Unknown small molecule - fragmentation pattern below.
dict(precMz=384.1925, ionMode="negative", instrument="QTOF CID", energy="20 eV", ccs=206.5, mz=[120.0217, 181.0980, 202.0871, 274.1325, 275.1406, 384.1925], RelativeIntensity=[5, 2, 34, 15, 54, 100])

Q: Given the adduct [M-H]-, what is the neutral mass? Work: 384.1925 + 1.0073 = 385.1998 Da.
Formula: C21H27N3O4, -1.0 ppm, RDBE 10 (one of 61 candidates at 10 ppm).
Fragment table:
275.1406 C15H19N2O3-, loss of C6H7NO
202.0871 C12H12NO2-, loss of C9H14N2O2
Structure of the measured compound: 4-[(3,5-dimethyl-1,2-oxazol-4-yl)methoxy]-N-[1-(ethylcarbamoyl)cyclopentyl]benzamide, C21H27N3O4, CCNC(=O)C1(NC(=O)c2ccc(OCc3c(C)noc3C)cc2)CCCC1.
